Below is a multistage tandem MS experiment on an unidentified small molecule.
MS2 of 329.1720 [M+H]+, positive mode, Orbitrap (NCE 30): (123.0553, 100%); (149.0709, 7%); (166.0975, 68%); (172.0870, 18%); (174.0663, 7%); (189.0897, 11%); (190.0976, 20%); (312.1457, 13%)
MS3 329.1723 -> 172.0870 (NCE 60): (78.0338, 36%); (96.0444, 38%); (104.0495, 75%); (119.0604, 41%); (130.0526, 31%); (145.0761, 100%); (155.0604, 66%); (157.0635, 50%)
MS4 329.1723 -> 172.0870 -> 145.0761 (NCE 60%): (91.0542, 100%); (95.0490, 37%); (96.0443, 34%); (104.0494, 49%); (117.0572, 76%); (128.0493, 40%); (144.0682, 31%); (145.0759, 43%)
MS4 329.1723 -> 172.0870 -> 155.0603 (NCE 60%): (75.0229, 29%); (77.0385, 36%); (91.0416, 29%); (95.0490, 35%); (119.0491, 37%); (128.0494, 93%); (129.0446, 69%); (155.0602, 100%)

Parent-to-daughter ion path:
C16H21N6O2+ -(C6H11N3O2)-> C10H10N3+ -(CHN)-> C9H9N2+
C16H21N6O2+ -(C6H11N3O2)-> C10H10N3+ -(H3N)-> C10H7N2+
Which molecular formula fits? C16H20N6O2. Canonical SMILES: Cc1cc(C(=O)N2CCN(c3ncccc3C(N)=O)CC2)n(C)n1.
